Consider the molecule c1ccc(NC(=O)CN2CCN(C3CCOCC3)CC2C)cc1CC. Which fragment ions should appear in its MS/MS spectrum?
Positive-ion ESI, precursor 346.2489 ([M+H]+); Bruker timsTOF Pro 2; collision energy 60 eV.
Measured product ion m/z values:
182.1421 100 C10H18N2O+
97.0771 59 C5H9N2+
96.0817 40 C6H10N+
112.1001 39 C6H12N2+
98.0845 31 C5H10N2+
111.0926 25 C6H11N2+
84.0820 24 C5H10N+
113.1077 23 C6H13N2+
Collision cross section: 190.6
